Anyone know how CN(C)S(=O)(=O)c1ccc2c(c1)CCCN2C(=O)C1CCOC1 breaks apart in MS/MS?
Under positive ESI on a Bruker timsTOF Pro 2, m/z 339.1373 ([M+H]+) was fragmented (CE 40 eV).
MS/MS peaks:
[108.012:10]|[132.082:50]|[133.089:35]|[145.090:11]|[148.077:70]|[159.070:9]
[185.083:19]|[186.092:100]|[196.044:16]|[213.117:14]|[230.118:51]|[253.102:12]
